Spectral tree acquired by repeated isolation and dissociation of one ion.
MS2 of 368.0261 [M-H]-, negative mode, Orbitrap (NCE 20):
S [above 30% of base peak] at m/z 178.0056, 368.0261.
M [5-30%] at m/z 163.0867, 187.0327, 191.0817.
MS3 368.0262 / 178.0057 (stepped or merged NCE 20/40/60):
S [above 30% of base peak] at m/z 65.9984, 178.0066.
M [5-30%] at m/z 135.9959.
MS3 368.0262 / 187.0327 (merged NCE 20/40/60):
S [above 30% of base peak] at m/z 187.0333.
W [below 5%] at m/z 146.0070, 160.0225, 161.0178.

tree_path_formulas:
C18H11ClN3O2S-, minus C9H6N2OS gives C9H5ClNO-
- what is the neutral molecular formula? C18H12ClN3O2S
- Canonical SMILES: N#Cc1c(NC(=O)c2cc(-c3ccccc3Cl)on2)sc2c1CCC2
- Exam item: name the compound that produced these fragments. 5-(2-chlorophenyl)-N-(3-cyano-5,6-dihydro-4H-cyclopenta[b]thiophen-2-yl)-1,2-oxazole-3-carboxamide
